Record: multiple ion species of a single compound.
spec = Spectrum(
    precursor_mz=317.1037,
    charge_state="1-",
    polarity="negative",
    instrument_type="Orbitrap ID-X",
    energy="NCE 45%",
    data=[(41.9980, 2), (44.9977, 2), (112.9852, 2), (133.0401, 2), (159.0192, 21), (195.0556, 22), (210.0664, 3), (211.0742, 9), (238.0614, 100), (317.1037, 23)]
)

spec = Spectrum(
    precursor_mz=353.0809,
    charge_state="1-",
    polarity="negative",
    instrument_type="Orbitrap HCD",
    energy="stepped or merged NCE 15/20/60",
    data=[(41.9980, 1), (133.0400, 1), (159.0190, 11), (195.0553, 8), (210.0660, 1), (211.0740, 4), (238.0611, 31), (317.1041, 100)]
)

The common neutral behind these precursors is 318.1110 from 317.1037 as [M-H]-, 318.1115 from 353.0809 as [M+Cl]-.
{"formula": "C18H14N4O2", "fragments": "from the [M+Cl]- precursor, 317.1041 C18H13N4O2-, 238.0611 C13H8N3O2-", "smiles": "O=C(Nc1ccccc1NC(=O)c1ccncc1)c1ccncc1"}
